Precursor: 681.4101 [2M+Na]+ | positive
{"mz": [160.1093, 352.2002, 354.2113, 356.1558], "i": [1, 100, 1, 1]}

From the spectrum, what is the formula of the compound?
C19H27N3O2
Which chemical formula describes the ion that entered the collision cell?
C38H54N6NaO4+
Interpreted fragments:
352.2002 C19H27N3NaO2+
SMILES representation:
CC(=O)NC1CCCN(C(=O)CN2CCCc3cc(C)ccc32)C1
MS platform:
Bruker timsTOF Pro 2
Which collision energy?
20/40/60 eV combined
Collision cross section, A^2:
247.3
